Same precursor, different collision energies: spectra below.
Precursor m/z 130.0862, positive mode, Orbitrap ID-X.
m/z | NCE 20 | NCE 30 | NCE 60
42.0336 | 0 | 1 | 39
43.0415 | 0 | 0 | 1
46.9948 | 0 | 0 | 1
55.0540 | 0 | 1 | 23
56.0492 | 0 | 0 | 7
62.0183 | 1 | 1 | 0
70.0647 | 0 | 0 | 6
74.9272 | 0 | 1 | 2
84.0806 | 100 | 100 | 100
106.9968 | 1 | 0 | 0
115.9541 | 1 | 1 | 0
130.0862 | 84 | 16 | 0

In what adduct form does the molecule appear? [M+H]+. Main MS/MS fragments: 84.0806 C5H10N+, 55.0540 C4H7+, 42.0336 C2H4N+. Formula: C6H11NO2. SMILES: O=C(O)CN1CCCC1. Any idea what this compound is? 2-(Pyrrolidin-1-yl)acetic acid.
